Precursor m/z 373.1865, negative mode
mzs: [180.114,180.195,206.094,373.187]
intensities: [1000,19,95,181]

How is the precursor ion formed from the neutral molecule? [M-H]-. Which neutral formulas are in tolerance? C17H25F3N4O2 (+2.2 ppm), C14H26N6O6 (+6.4 ppm), C12H23F5N8 (-7.5 ppm), C13H21F3N10 (+9.4 ppm); 66 CHNOPSFCl formulas within 10 ppm. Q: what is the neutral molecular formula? C17H25F3N4O2. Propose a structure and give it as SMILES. FC(F)(F)C1CCC(NC(=O)NCc2c(CC)c(CC)n[nH]c2=O)CC1. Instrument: Bruker timsTOF Pro 2. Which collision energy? 20 eV. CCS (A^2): 188.2.
